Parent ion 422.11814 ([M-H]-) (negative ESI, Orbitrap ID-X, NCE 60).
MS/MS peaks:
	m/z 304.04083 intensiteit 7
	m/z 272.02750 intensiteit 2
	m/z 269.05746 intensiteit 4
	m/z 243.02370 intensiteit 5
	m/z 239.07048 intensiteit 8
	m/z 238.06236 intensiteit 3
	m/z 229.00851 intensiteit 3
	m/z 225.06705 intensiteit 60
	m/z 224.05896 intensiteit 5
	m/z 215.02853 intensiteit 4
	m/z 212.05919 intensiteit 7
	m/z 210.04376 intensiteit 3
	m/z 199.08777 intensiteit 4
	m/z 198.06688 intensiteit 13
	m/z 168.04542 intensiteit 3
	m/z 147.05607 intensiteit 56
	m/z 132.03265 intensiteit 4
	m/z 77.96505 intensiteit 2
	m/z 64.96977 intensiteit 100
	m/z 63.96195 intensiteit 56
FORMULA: C22H21N3O4S
SMILES: c1c(S(=O)(=O)NCc2ccc(C)c(C)c2)ccc2c1C(=O)N(C)c1ncccc1O2
NAME: N-(3,4-dimethylbenzyl)-11-methyl-10-oxo-10,11-dihydropyrido[3,2-b][1,4]benzoxazepine-8-sulfonamide
